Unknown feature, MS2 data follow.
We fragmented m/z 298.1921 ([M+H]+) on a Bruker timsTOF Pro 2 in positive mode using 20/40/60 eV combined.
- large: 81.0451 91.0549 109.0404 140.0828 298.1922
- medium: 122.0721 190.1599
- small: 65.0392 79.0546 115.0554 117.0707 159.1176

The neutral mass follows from [M+H]+ as 298.1921 - 1.0073 = 297.1848 Da.
15 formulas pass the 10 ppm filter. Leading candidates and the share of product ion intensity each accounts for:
C15H24FN3O2 -1.5 ppm, 100%
C18H23N3O +2.4 ppm, 100%
C11H20FN9 +7.6 ppm, 56%
C15H27N3OS -9.0 ppm, 100%
Tied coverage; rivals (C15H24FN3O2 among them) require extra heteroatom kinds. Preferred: C18H23N3O, +2.4 ppm, RDBE 9.
My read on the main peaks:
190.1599 C13H20N+, loss of C5H4N2O
140.0828 C6H10N3O+, loss of C12H14
122.0721 C6H8N3+, loss of C12H16O
117.0707 C9H9+, loss of C9H15N3O
109.0404 C5H5N2O+, loss of C13H19N
91.0549 C7H7+, loss of C11H17N3O; benzyl/tropylium
81.0451 C4H5N2+, loss of C14H19NO
Note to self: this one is CN(C(=O)Cc1ccn[nH]1)C1CCCC1Cc1ccccc1, C18H23N3O.
